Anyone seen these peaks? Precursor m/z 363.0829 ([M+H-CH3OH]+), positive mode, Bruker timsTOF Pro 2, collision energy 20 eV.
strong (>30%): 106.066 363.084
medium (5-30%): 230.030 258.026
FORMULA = C18H22N2O4S2
RDBE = 9
NAME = N-[4-(methoxymethyl)phenyl]-1-(thiophene-2-sulfonyl)piperidine-3-carboxamide
SMILES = COCc1ccc(NC(=O)C2CCCN(S(=O)(=O)c3cccs3)C2)cc1
